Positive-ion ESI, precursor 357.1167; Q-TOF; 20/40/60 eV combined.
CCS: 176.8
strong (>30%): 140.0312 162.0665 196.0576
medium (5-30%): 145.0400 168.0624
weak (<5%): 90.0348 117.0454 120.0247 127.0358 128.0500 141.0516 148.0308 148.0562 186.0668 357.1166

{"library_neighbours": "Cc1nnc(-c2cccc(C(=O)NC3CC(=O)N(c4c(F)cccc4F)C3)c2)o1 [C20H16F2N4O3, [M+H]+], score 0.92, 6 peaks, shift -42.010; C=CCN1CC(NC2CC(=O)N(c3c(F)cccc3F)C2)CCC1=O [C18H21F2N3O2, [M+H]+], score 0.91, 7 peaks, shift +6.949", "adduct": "[M+H]+", "formula": "C18H14F2N4O2", "fragments": "196.0576 C10H8F2NO+, 168.0624 C9H8F2N+, 162.0665 C8H8N3O+, 145.0400 C8H5N2O+, 140.0312 C7H4F2N+", "smiles": "O=C1CC(Nc2nc3ccccc3c(=O)[nH]2)CN1c1c(F)cccc1F"}
